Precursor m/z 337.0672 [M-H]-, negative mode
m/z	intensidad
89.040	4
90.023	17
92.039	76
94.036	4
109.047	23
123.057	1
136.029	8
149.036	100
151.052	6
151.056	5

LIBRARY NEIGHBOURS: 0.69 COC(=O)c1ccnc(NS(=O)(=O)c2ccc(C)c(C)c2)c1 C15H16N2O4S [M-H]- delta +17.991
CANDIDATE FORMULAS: C15H15FN2O4S (+2.4 ppm), C11H20ClN4O2PS (+3.4 ppm), C11H19F4O3PS (+4.8 ppm), C16H8F2N6O (+5.1 ppm), C14H23ClO3S2 (-9.6 ppm); 110 CHNOPSFCl formulas within 10 ppm
FORMULA: C15H15FN2O4S
GROUPS: ester; methoxy; sulfonamide; benzene ring; pyridine; aryl fluoride
SMILES: COC(=O)c1ccnc(NS(=O)(=O)Cc2ccc(C)c(F)c2)c1
NAME: methyl 2-[(3-fluoro-4-methylphenyl)methanesulfonamido]pyridine-4-carboxylate
INSTRUMENT: Bruker timsTOF Pro 2
COLLISION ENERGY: 60 eV
CCS: 177.2
